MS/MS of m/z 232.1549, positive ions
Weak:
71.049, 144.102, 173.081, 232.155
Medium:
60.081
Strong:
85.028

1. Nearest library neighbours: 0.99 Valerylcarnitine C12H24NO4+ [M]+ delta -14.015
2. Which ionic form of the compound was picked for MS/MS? [M]+
3. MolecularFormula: C11H22NO4+
4. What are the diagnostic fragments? 85.028 = acylcarnitine marker; 60.081 = protonated trimethylamine
5. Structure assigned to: O-Butanoylcarnitine
6. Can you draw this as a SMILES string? CCCC(=O)OC(CC(=O)O)C[N+](C)(C)C
7. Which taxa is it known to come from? Homo sapiens, Caenorhabditis elegans
8. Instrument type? Orbitrap ID-X
9. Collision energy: 30% (normalized)
